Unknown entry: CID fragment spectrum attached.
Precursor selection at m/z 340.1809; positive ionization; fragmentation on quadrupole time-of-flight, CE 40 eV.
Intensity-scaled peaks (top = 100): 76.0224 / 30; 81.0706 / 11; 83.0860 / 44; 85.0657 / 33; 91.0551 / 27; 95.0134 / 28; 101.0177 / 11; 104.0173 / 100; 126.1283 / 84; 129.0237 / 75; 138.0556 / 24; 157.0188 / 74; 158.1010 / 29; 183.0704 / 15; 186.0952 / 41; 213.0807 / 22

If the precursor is [M+H]+, then M = 340.1809 - 1.0073 = 339.1736 Da.
Filtering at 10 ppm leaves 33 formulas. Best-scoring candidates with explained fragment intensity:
C15H25N5O2S +2.1 ppm, 100%
C13H30N3O3PS -2.7 ppm, 82%
C14H30ClN3O2S -3.3 ppm, 82%
C14H29NO6S +6.1 ppm, 86%
C10H23F2N9S -8.5 ppm, 79%
C15H25N5O2S was retained as the molecular formula: +2.1 ppm, RDBE 6, best fragment agreement.
Main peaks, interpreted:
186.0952 C9H16NOS+, loss of C6H10N4O
158.1010 C8H16NS+, loss of C7H10N4O2
157.0188 C4H5N4OS+, loss of C11H21NO
129.0237 C3H5N4S+, loss of C12H21NO2
126.1283 C8H16N+, loss of C7H10N4O2S
104.0173 C3H6NOS+, loss of C12H20N4O
85.0657 C5H9O+, loss of C10H17N5OS
83.0860 C6H11+, loss of C9H15N5O2S
76.0224 C2H6NS+, loss of C13H20N4O2
Candidate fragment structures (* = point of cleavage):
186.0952 *SC(C)C(=O)NC1CCCCC1
157.0188 *C(=O)C(C)Sc1nnnn1*
129.0237 *C(C)Sc1nnnn1*
104.0173 *NC(=O)C(C)S*
The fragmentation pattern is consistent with CC(Sc1nnnn1C1CCOCC1)C(=O)NC1CCCCC1, formula C15H25N5O2S.
